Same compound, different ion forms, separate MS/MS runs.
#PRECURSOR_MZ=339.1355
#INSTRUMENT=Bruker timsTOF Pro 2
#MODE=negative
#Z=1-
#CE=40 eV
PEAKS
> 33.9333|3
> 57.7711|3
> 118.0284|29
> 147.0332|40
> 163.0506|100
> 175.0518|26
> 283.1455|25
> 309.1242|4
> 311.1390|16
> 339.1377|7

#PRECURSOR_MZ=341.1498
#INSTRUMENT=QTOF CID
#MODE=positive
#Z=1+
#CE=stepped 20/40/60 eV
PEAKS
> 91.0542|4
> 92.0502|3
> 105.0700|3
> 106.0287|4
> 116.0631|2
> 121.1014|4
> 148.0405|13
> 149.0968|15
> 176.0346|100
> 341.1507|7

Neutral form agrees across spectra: 340.1428 from 339.1355 as [M-H]-, 340.1425 from 341.1498 as [M+H]+.
Q: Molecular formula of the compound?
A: C19H20N2O4
Q: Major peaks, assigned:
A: from the [M-H]- precursor, 283.1455 C17H19N2O2-, 175.0518 C9H7N2O2-, 163.0506 C8H7N2O2-, 147.0332 C8H5NO2-, 118.0284 C7H4NO-
Q: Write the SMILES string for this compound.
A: Cc1cc(CCNC(=O)c2ccc3c(c2)OCC(=O)N3)cc(C)c1O
Q: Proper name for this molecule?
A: N-[2-(4-hydroxy-3,5-dimethylphenyl)ethyl]-3-oxo-3,4-dihydro-2H-1,4-benzoxazine-7-carboxamide
